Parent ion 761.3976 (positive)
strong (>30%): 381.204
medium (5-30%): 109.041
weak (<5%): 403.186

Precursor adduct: [2M+H]+. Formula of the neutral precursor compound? C20H24N6O2. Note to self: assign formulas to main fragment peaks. 381.204 C20H25N6O2+, 109.041 C5H5N2O+. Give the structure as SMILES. Cn1cnc(C(=O)N2CCC(C3OCCC3Nc3ccc(C#N)cn3)CC2)c1. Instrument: Bruker timsTOF Pro 2. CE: stepped 20/40/60 eV. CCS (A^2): 261.7.
